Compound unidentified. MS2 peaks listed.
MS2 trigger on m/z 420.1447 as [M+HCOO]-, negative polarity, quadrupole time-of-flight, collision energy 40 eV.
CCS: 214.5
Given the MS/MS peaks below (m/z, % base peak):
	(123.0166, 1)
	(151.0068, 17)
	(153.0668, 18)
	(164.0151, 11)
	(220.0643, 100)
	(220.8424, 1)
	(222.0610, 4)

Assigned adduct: [M+HCOO]-. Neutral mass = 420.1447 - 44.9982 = 375.1465 Da.
formula_candidates=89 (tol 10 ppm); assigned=C18H22ClN5O2; error=+0.8 ppm; rdbe=10
Here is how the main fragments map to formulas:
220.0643 C11H11ClN3-, loss of C8H12N2O4
153.0668 C7H9N2O2-, loss of C12H14ClN3O2
151.0068 C7H4ClN2-, loss of C12H19N3O4
Compound: CC1CCNC(=O)C1NC(=O)N1CCN(c2ccc(C#N)cc2Cl)CC1; Formula: C18H22ClN5O2
